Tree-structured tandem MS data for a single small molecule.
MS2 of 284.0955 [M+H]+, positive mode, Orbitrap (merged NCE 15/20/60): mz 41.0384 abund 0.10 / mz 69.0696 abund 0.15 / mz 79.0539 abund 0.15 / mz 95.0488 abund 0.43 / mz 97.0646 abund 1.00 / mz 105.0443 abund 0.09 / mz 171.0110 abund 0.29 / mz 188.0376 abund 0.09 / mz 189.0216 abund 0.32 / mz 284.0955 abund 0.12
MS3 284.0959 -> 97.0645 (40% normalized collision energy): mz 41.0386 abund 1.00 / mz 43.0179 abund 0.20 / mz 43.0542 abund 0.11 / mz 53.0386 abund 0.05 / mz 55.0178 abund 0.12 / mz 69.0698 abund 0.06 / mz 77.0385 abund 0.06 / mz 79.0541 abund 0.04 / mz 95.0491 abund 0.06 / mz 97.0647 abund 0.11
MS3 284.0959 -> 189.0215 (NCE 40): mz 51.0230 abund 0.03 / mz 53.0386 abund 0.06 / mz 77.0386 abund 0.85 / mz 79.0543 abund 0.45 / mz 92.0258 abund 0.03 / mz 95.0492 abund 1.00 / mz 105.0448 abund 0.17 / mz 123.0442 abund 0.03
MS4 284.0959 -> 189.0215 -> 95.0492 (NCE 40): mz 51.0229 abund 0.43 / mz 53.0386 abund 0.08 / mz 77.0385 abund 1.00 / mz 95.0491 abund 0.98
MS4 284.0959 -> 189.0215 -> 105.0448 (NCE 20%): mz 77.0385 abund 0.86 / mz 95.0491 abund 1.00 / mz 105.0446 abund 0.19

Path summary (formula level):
C13H18NO4S+ -(C7H9NO3S)-> C6H9O+
Formula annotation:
C13H17NO4S
Deduced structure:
COc1ccccc1S(=O)(=O)NC(=O)C1CC1(C)C
